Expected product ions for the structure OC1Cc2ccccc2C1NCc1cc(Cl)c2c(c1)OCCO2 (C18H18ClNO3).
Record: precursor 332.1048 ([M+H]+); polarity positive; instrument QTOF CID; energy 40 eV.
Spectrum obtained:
strong (>30%): 183.021 [C9H8ClO2+]
medium (5-30%): 91.055 [C7H7+] 133.065 [C9H9O+] 155.026 [C8H8ClO+] 157.006 [C7H6ClO2+] 165.010 [C9H6ClO+]
weak (<5%): 105.070 [C8H9+]
Collision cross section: 180.4
